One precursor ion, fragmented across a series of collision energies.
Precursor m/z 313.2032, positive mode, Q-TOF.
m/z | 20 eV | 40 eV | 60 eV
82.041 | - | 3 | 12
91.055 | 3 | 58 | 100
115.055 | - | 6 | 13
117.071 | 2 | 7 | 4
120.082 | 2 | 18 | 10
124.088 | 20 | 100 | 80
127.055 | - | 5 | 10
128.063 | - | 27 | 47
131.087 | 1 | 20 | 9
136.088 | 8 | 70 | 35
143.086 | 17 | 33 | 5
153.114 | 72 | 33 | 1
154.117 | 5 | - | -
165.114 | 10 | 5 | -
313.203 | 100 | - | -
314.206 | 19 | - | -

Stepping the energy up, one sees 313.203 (C18H25N4O+) lose its lead to 91.055 (C7H7+).
ADDUCT: [M+H]+
FORMULA: C18H24N4O
SMILES: c1ccc(C(NCc2nnc3n2CCCC3)C2CCOC2)cc1
NAME: [(oxolan-3-yl)(phenyl)methyl]({5H,6H,7H,8H-[1,2,4]triazolo[4,3-a]pyridin-3-yl}methyl)amine
